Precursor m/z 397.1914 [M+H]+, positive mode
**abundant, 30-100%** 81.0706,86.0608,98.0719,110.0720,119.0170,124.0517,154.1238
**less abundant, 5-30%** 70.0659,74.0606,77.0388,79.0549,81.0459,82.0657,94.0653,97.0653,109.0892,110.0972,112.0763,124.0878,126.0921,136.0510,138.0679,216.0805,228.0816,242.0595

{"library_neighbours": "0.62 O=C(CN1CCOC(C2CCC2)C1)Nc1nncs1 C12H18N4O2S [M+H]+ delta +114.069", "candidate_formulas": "C18H26ClFN6O (+0.1 ppm), C21H27F3N2S (-1.5 ppm), C18H28N4O4S (+2.5 ppm), C24H23F3N2 (+7.0 ppm), C18H31F2O5P (-9.1 ppm); 93 CHNOPSFCl formulas within 10 ppm", "formula": "C18H28N4O4S", "fragments": "154.1238 C9H16NO+, 124.0517 C5H6N3O+, 119.0170 C4H7O2S+, 110.0720 C5H8N3+, 98.0719 C4H8N3+, 86.0608 C4H8NO+, 81.0706 C6H9+, 79.0549 C6H7+", "smiles": "Cc1cc(NC(=O)CN2CCOCC3(CCC3)C2)n(C2CCS(=O)(=O)C2)n1", "instrument": "Bruker timsTOF Pro 2", "collision_energy": "60 eV", "ccs": "196.1"}
